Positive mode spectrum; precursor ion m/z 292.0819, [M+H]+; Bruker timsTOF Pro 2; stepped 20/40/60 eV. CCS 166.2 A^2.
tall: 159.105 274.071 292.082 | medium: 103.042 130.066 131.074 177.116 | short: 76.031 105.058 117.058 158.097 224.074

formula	C12H15F2NO3S
groups	alcohol, aniline nitrogen, benzene ring, piperidine
smiles	O=S(=O)(c1ccc(N2CCCC(O)C2)cc1)C(F)F
